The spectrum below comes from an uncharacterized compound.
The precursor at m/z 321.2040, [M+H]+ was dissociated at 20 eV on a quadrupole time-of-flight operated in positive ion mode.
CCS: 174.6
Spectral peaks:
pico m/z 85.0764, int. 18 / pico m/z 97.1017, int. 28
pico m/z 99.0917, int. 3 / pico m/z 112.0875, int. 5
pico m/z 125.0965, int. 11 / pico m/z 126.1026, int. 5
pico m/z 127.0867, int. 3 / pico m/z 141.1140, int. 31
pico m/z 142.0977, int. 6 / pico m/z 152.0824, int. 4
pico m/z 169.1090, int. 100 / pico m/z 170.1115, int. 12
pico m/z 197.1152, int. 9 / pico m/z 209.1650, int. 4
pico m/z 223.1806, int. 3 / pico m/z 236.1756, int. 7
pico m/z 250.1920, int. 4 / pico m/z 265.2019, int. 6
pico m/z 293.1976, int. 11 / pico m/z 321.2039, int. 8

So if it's [M+H]+, the molecule itself is 321.2040 - 1.0073 = 320.1967 Da.
formula_candidates=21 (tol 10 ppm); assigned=C15H24N6O2; error=+2.0 ppm; rdbe=7
Can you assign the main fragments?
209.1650 C12H21N2O+, loss of C3H4N4O
197.1152 C7H13N6O+, loss of C8H12O
127.0867 C6H11N2O+, loss of C9H14N4O
125.0965 C8H13O+, loss of C7H12N6O
97.1017 C7H13+, loss of C8H12N6O2
85.0764 C4H9N2+, loss of C11H16N4O2
Bond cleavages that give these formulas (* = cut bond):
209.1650 *N1CCN(C(=O)CC2CCCCC2)CC1
197.1152 *N1CCN(C(=O)Cn2cnnn2)CC1
125.0965 *C(=O)CC1CCCCC1
97.1017 *CC1CCCCC1
Final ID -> O=C(CC1CCCCC1)N1CCN(C(=O)Cn2cnnn2)CC1 | C15H24N6O2
